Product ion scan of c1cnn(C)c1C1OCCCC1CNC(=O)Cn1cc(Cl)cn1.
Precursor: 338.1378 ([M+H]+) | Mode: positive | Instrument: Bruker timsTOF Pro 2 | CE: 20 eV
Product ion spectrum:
strong (>30%): 167.1186 [C9H15N2O+] 179.1186 [C10H15N2O+] 338.1388 [C15H21ClN5O2+]
medium (5-30%): 172.0280 [C6H7ClN3O+] 320.1285 [C15H19ClN5O+]
weak (<5%): 97.0658 [C6H9O+]
CCS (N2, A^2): 172.8
